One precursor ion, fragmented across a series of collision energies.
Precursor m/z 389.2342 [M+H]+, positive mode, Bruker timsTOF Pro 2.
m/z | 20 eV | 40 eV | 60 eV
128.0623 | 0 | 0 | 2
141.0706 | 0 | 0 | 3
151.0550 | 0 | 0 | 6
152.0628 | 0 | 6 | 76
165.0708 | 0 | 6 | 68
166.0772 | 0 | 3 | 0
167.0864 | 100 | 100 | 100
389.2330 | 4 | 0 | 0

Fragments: 167.0864 C13H11+; 165.0708 C13H9+
Formula: C24H28N4O
Smiles: c1ccc(C(c2ccccc2)N2CCN(Cc3nnc(C4CCC4)o3)CC2)cc1
